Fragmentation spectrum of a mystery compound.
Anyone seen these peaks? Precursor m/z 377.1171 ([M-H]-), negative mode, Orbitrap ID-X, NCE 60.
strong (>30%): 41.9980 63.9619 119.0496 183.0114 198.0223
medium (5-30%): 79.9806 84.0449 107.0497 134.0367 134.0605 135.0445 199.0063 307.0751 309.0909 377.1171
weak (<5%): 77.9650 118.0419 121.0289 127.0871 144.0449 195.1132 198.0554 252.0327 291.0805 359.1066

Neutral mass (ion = [M-H]-): 377.1171 + 1.0073 = 378.1244 Da.
5 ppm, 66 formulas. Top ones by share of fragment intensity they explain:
C13H23ClN6O3S +0.8 ppm, 98%
C12H23N6O4PS +1.2 ppm, 99%
C18H22N2O5S -1.5 ppm, 99%
C16H16F2N6O3 -2.2 ppm, 92%
C11H19FN8O4S +2.6 ppm, 93%
Coverage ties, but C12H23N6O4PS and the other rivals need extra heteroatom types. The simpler C18H22N2O5S is right (-1.5 ppm; RDBE 9).
Main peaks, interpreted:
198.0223 C8H8NO3S-, loss of C10H13NO2
183.0114 C8H7O3S-, loss of C10H14N2O2
119.0496 C8H7O-, loss of C10H14N2O4S
63.9619 O2S-, loss of C18H21N2O3
41.9980 CNO-, loss of C17H21NO4S; cyanate
Match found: C18H22N2O5S / O=C(NS(=O)(=O)c1ccc2c(c1)CCO2)C1CCN(C(=O)C2CC2)CC1
